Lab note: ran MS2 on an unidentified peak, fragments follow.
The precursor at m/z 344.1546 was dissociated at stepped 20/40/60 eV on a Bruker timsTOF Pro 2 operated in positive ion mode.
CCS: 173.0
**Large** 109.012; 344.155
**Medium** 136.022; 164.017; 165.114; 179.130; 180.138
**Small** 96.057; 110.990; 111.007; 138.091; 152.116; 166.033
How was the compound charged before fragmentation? [M+H]+
Empirical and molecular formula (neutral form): C17H21N5OS
Putative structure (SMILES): CC(C)(C)c1nnc2n1CCN(Cc1coc(-c3cccs3)n1)C2
